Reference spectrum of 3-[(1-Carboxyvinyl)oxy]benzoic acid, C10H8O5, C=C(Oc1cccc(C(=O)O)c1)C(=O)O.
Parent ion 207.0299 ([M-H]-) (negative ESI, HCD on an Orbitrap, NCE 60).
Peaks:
41.003:5
43.019:8
59.013:4
65.039:6
87.008:21
93.034:100
135.045:2
